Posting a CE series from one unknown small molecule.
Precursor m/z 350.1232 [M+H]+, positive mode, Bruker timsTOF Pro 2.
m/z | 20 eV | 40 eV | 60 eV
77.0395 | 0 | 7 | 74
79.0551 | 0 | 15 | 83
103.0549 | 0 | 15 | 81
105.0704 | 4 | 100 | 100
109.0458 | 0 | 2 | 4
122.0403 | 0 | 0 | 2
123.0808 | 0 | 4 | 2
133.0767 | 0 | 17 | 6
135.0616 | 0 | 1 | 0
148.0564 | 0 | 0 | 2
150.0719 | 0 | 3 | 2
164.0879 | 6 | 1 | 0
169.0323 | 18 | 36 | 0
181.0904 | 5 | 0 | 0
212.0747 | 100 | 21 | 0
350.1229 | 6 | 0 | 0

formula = C18H20FNO3S
smiles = c1cc(F)cc(C2COCCN2S(=O)(=O)c2ccc(CC)cc2)c1
name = 4-(4-ethylbenzenesulfonyl)-3-(3-fluorophenyl)morpholine
